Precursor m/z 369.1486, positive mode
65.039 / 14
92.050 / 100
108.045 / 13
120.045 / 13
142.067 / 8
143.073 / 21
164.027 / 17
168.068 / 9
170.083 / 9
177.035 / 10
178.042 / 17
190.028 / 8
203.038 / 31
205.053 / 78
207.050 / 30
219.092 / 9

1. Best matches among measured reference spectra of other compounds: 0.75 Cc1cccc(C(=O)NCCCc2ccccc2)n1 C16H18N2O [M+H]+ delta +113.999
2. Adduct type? [M+H]+
3. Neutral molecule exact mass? 368.1404
4. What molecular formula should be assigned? C20H21ClN4O
5. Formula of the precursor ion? C20H22ClN4O+
6. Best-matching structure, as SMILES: CN(C)Cc1ccc(C(=O)N2CCn3c(cc4c(Cl)cccc43)C2)cn1
7. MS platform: Bruker timsTOF Pro 2
8. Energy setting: 60 eV
9. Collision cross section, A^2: 198.5
